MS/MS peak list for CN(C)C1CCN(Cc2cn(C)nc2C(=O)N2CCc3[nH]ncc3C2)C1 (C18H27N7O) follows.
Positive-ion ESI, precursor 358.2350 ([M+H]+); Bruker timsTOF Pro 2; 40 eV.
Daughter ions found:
109.040=2.1 C5H5N2O+
109.076=2.2 C6H9N2+
123.056=100.0 C6H7N2O+
148.051=2.5 C7H6N3O+
150.066=2.5 C7H8N3O+
162.067=3.1 C8H8N3O+
179.093=2.4 C8H11N4O+
201.078=21.0 C10H9N4O+
215.093=11.9 C11H11N4O+
244.120=29.4 C12H14N5O+
358.237=2.8 C18H28N7O+
Ion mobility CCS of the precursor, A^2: 191.0
